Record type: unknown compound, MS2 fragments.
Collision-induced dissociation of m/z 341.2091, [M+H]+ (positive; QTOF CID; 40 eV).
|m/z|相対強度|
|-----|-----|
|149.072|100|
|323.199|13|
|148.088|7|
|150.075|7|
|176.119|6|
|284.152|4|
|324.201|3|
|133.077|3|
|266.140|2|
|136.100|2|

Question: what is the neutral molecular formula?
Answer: C18H24N6O
Question: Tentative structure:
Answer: O=C(Nc1ccc(N2CCN(C)CC2)cn1)c1cc(C2CC2)n(C)n1
